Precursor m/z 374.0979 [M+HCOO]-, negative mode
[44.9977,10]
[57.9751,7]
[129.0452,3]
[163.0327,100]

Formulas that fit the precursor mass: C9H17F6N3OS (+0.1 ppm), C17H16FN3OS (-0.3 ppm), C12H19F3NO4P (-2.1 ppm), C12H16F5N3S (+3.6 ppm); 31 CHNOPSFCl formulas within 5 ppm
Determine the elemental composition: C17H16FN3OS
Which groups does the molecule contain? amide, nitrile, thioether, benzene ring, pyridine, aryl fluoride
Elucidated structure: c1cc(NC(=O)CCSc2nc(C)cc(C)c2C#N)ccc1F
Instrument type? Orbitrap ID-X
Energy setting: NCE 60%
